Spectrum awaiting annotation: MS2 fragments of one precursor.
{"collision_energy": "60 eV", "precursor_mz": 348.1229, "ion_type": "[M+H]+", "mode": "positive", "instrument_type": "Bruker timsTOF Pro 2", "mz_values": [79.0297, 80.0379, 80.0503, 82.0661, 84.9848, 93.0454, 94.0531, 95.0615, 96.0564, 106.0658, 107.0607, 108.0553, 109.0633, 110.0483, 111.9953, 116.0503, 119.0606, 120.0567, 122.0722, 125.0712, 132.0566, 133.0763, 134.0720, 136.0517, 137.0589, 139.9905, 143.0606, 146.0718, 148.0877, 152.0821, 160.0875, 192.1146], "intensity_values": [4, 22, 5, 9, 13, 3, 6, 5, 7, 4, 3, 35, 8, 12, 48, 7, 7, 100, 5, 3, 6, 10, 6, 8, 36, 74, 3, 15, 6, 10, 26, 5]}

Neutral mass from [M+H]+: 348.1229 - 1.0073 = 347.1156 Da.
Formula: C16H18ClN5O2, +2.1 ppm, RDBE 10 (one of 77 candidates at 10 ppm).
Fragment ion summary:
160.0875 C9H10N3+, loss of C7H9ClN2O2
152.0821 C7H10N3O+, loss of C9H9ClN2O
146.0718 C8H8N3+, loss of C8H11ClN2O2
139.9905 C6H3ClNO+, loss of C10H16N4O
133.0763 C8H9N2+, loss of C8H10ClN3O2
111.9953 C5H3ClN+, loss of C11H16N4O2
108.0553 C5H6N3+, loss of C11H13ClN2O2
82.0661 C5H8N+, loss of C11H11ClN4O2
80.0379 C4H4N2+, loss of C12H15ClN3O2
The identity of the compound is COC1CC(CNC(=O)c2ccncc2Cl)N(c2ccncn2)C1, formula C16H18ClN5O2.
